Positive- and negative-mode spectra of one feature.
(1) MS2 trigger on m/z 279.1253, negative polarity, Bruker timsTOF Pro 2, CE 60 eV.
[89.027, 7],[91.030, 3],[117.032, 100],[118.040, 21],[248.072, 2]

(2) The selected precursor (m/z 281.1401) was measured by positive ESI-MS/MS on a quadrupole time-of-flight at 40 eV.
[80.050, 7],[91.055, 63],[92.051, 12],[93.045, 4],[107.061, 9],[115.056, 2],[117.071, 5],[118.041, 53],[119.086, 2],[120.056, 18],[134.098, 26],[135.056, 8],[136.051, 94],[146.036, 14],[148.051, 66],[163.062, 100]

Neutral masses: 280.1326 from 279.1253 as [M-H]-; 280.1328 from 281.1401 as [M+H]+.
- Formula: C16H16N4O
- Which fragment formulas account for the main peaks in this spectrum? from the [M+H]+ precursor, 163.062 C7H7N4O+; 148.051 C7H6N3O+; 134.098 C9H12N+; 118.041 C6H4N3+; 91.055 C7H7+
- Connectivity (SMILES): CCC(NC(=O)c1cnc2[nH]ncc2c1)c1ccccc1
